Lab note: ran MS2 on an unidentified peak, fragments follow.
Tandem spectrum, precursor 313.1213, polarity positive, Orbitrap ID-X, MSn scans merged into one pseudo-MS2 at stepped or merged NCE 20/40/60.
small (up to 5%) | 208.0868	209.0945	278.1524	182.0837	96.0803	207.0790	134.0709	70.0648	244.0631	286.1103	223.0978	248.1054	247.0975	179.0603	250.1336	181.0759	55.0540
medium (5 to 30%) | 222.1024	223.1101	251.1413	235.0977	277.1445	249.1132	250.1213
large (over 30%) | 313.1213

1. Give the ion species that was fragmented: [M+H]+
2. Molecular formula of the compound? C17H17ClN4
3. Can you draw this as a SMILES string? Cc1cc(N2CCCC2)n2ncc(-c3ccccc3Cl)c2n1
